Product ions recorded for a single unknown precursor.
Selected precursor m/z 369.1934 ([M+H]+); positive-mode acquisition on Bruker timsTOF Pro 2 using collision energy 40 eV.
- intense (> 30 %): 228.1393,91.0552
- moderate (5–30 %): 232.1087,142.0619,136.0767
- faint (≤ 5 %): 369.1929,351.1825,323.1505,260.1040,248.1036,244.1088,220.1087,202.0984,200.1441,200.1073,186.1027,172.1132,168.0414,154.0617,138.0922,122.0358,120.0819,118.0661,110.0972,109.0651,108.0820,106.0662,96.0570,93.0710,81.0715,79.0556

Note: [M+H]+ assumed; M = 369.1934 - 1.0073 = 368.1861 Da.
Of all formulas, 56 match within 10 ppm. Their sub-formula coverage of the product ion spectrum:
C17H25FN4O4 +0.4 ppm, 98%
C18H29N2O4P -1.0 ppm, 100%
C20H24N4O3 +3.5 ppm, 100%
C15H25ClN8O +5.8 ppm, 100%
C14H25N8O2P +6.3 ppm, 100%
Fragment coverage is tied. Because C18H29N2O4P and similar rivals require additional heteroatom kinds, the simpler C20H24N4O3 is chosen (+3.5 ppm; RDBE 11).
Explaining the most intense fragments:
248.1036 C12H14N3O3+, loss of C8H11N
232.1087 C12H14N3O2+, loss of C8H11NO
228.1393 C15H18NO+, loss of C5H7N3O2
200.1073 C13H14NO+, loss of C7H11N3O2
186.1027 C11H12N3+, loss of C9H13NO3
142.0619 C5H8N3O2+, loss of C15H17NO
136.0767 C8H10NO+, loss of C12H15N3O2
108.0820 C7H10N+, loss of C13H15N3O3
91.0552 C7H7+, loss of C13H18N4O3; benzyl/tropylium
Possible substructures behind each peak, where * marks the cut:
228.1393 *C(=O)C1CN(Cc2ccccc2)CC12CCC2
142.0619 *Nc1ccn(CC(=O)O)n1
136.0767 *C(=O)C1CN(*)CC12CCC2
108.0820 *C1CN(*)CC12CCC2
Final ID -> C(C(=O)O)n1ccc(NC(=O)C2CN(Cc3ccccc3)CC23CCC3)n1 | C20H24N4O3
